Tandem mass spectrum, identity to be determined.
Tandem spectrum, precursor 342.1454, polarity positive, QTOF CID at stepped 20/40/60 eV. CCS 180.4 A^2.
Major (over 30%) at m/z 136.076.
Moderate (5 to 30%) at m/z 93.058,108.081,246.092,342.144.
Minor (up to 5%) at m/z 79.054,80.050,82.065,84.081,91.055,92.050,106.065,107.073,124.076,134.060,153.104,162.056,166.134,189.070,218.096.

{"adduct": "[M+H]+", "formula": "C18H19N3O4", "smiles": "Cc1cc(C)c(CNC(=O)CN2C(=O)COc3ccccc32)c(=O)[nH]1"}
